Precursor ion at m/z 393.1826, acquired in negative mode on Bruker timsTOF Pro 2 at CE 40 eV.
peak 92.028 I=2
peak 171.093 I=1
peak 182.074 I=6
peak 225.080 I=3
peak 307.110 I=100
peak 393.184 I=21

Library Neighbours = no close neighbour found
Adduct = [M-H]-
Formula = C23H26N2O4
Groups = amide, lactam, benzene ring
Smiles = C(=O)(Nc1cccc(CN2CCCC2=O)c1)c1ccc(OCC2CCCO2)cc1
